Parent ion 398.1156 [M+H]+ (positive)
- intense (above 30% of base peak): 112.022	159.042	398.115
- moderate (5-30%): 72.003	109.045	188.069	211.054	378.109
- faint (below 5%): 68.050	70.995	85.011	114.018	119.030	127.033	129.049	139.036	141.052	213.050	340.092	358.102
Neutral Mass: 397.1072
Formula: C18H18F3N3O2S
Groups: amide; lactam; benzene ring; thiazole; trifluoromethyl
Smiles: Cc1csc(CNC(=O)C2CC(=O)N(Cc3cccc(C(F)(F)F)c3)C2)n1
Instrument: Bruker timsTOF Pro 2
Collision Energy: stepped 20/40/60 eV
Ccs: 180.6
